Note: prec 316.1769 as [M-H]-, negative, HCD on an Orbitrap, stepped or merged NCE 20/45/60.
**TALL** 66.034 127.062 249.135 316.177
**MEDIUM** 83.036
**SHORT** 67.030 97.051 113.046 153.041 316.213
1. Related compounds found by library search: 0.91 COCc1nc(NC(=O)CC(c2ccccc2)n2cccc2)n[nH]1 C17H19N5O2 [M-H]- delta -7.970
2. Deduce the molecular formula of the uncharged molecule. C16H23N5O2
3. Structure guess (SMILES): COCc1nc(NC(=O)CC2(n3cccc3)CCCCC2)n[nH]1
